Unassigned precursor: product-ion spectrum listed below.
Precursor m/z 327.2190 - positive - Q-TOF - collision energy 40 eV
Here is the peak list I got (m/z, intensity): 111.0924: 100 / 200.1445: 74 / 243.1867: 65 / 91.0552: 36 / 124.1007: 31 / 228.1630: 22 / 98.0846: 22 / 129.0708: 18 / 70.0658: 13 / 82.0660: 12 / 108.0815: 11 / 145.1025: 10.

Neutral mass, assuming [M+H]+: 327.2190 - 1.0073 = 326.2117 Da.
At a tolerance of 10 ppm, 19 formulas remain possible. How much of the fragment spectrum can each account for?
C19H26N4O +3.3 ppm, 100%
C9H24F2N10O +4.5 ppm, 89%
C12H23FN10 +8.0 ppm, 100%
Fragment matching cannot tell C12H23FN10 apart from C19H26N4O; the correct formula is C19H26N4O (+3.3 ppm, RDBE 9).
Fragments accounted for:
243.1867 C16H23N2+, loss of C3H4N2O
228.1630 C15H20N2+, loss of C4H7N2O
200.1445 C14H18N+, loss of C5H9N3O
124.1007 C7H12N2+, loss of C12H15N2O
111.0924 C6H11N2+, loss of C13H16N2O
98.0846 C5H10N2+, loss of C14H17N2O
91.0552 C7H7+, loss of C12H20N4O; benzyl/tropylium
Observed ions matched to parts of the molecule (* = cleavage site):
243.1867 *C1CN(CCC2CC2c2ccccc2)CCN1C
228.1630 *C1CN(CCC2CC2c2ccccc2)CCN1*
200.1445 *CCN(C*)CCC1CC1c1ccccc1
124.1007 *CCN1CCN(C)C(*)C1
Assigned: rac-1-methyl-2-(3-methyl-1,2,4-oxadiazol-5-yl)-4-{2-[(1R,2S)-2-phenylcyclopropyl]ethyl}piperazine / C19H26N4O / Cc1noc(C2CN(CCC3CC3c3ccccc3)CCN2C)n1
